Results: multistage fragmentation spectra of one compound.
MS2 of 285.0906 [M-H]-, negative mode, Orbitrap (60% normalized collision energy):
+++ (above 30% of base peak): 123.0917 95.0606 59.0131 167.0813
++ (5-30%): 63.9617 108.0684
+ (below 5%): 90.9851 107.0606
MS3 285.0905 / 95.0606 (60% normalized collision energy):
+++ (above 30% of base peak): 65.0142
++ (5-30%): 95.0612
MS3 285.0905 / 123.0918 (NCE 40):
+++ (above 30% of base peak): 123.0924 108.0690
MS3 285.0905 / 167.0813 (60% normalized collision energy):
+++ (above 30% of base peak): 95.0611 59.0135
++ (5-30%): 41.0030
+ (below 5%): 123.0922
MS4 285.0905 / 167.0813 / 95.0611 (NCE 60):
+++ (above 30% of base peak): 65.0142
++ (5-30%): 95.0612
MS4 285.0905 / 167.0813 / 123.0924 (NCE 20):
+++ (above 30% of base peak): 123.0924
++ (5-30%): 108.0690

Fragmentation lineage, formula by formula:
C12H17N2O4S-, minus C7H10O4S gives C5H7N2-
- What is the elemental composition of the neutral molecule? C12H18N2O4S
- Structure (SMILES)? Cc1nn(C2CCS(=O)(=O)C2)c(C)c1CCC(=O)O
